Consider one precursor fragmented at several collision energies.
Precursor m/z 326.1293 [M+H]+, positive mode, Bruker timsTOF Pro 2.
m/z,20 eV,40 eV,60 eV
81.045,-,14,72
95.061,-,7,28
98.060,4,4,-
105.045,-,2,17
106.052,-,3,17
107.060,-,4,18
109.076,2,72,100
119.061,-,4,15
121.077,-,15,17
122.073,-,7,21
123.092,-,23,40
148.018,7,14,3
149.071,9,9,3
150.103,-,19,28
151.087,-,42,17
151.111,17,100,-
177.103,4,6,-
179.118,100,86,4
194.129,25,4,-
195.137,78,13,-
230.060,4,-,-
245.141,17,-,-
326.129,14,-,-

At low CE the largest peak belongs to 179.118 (C10H15N2O+); by high CE, 109.076 (C6H9N2+) is largest.
Fragments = 194.129 C10H16N3O+; 179.118 C10H15N2O+; 151.087 C8H11N2O+; 150.103 C8H12N3+; 123.092 C7H11N2+; 122.073 C6H8N3+; 121.077 C7H9N2+; 119.061 C7H7N2+
Formula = C13H19N5O3S
Smiles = CCn1cc(C2OCCCC2NS(=O)(=O)c2ncc[nH]2)cn1
Name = rac-N-[(2R,3S)-2-(1-ethyl-1H-pyrazol-4-yl)oxan-3-yl]-1H-imidazole-2-sulfonamide
